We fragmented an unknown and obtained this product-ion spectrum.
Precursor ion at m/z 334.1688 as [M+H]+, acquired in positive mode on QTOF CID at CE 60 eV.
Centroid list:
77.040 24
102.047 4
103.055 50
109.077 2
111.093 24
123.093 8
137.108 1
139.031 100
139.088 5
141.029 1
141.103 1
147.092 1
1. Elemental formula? C18H24ClN3O
2. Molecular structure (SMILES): Cc1c(C2OCCC2NCc2ccc(C)c(Cl)c2)c(C)nn1C
